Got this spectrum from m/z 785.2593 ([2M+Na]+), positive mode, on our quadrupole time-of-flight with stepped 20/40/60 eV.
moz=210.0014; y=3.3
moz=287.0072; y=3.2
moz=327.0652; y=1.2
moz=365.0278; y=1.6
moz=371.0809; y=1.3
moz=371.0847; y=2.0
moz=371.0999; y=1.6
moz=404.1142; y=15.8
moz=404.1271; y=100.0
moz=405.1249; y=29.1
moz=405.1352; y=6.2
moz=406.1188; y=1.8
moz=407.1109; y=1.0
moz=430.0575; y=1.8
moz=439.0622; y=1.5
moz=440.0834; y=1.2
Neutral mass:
381.1358
Elemental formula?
C17H23N3O5S
What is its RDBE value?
8
